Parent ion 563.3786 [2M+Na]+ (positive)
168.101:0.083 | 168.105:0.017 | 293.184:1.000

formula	C14H26N2O3
fragments	293.184 C14H26N2NaO3+, 168.101 C7H15NNaO2+
rdbe	3
groups	alcohol; urea; piperidine
smiles	C1C(OCCO)CCCN1C(=O)NCC1(C)CCC1
instrument	Bruker timsTOF Pro 2
collision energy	60 eV
ccs	233.8
